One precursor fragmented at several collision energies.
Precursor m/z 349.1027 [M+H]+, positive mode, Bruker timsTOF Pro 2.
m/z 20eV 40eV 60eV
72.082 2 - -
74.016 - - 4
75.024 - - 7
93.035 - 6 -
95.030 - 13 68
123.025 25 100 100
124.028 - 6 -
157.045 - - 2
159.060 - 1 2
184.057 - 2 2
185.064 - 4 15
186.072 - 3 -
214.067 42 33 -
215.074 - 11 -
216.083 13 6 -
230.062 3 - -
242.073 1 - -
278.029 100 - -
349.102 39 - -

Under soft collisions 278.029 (C13H9FNO3S+) leads; under hard collisions 123.025 (C7H4FO+) leads.
1. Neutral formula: C17H17FN2O3S
2. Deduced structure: CC1(NS(=O)(=O)c2ccc(NC(=O)c3ccc(F)cc3)cc2)CC1
